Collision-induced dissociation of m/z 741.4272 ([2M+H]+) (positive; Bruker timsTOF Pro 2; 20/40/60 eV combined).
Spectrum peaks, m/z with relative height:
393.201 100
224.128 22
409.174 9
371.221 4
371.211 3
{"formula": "C18H30N2O6", "precursor_ion": "C36H61N4O12+", "fragments": "224.128 C12H18NO3+", "smiles": "CCOC(=O)C1(COC)CCN(C(=O)NC2CCC(C(=O)O)CC2)CC1", "name": "4-{[4-(ethoxycarbonyl)-4-(methoxymethyl)piperidine-1-carbonyl]amino}cyclohexane-1-carboxylic acid"}
